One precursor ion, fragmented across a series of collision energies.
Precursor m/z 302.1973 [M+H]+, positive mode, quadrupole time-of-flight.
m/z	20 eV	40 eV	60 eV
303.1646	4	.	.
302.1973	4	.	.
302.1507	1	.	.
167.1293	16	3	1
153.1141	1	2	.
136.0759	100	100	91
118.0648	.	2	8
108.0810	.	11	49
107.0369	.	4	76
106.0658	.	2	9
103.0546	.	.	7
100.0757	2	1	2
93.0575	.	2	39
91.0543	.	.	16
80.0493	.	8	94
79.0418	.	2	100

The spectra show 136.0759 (C8H10NO+) as the strongest signal at low energy, with 79.0418 (C5H5N+) taking its place at high energy.
Which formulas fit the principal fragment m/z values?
167.1293 C8H15N4+; 136.0759 C8H10NO+; 108.0810 C7H10N+; 93.0575 C6H7N+; 91.0543 C7H7+; 80.0493 C5H6N+; 79.0418 C5H5N+
Which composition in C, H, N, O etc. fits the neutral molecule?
C16H23N5O
Top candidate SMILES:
C1CC(Cn2ccnn2)CN(C(=O)c2cc[nH]c2CCC)C1
